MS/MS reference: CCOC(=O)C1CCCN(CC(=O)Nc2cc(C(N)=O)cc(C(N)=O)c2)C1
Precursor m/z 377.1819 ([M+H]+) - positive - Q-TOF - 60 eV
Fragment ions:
LARGE at m/z 99.0448 / 142.0870 / 170.1187.
MEDIUM at m/z 71.0496 / 81.0339 / 96.0816 / 124.0766 / 127.0760.
SMALL at m/z 67.0535 / 70.0655 / 81.0568 / 84.0810 / 94.0659 / 98.0969 / 114.0913 / 192.0762.
Collision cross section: 200.3
